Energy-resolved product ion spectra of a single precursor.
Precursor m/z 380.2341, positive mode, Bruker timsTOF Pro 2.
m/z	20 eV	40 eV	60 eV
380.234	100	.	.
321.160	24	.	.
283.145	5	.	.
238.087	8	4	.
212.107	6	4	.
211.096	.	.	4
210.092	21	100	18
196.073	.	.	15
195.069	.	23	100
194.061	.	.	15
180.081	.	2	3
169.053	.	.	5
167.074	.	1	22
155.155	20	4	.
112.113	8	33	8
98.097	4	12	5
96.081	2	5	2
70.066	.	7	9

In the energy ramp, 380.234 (C23H30N3O2+) starts as the base peak and 195.069 (C13H9NO+) ends as it.
- Fragmented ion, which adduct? [M+H]+
- Label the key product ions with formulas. 321.160 C20H21N2O2+; 210.092 C14H12NO+; 195.069 C13H9NO+; 194.061 C13H8NO+; 167.074 C12H9N+; 155.155 C9H19N2+; 112.113 C7H14N+; 98.097 C6H12N+
- Formula: C23H29N3O2
- Resolved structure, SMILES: COc1ccc2ccccc2c1-c1cc(CN2CCC(NC(C)C)CC2)on1
- Which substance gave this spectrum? 1-{[3-(2-methoxynaphthalen-1-yl)-1,2-oxazol-5-yl]methyl}-N-(propan-2-yl)piperidin-4-amine
